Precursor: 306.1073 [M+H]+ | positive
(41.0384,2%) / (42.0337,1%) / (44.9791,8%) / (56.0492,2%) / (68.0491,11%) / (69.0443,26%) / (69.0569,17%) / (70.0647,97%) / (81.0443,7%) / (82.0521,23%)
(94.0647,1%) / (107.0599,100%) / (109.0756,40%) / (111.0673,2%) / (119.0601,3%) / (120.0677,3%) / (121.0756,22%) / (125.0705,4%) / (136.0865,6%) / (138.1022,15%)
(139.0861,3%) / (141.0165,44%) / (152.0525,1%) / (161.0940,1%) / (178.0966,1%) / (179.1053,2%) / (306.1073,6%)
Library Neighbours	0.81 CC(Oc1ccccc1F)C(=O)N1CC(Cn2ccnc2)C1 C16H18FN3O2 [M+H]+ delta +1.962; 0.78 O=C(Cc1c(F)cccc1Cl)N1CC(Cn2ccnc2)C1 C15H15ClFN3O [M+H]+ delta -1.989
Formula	C15H16FN3OS
Smiles	O=C(CSc1ccc(F)cc1)N1CC(Cn2ccnc2)C1
Instrument	Orbitrap ID-X
Collision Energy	NCE 45%
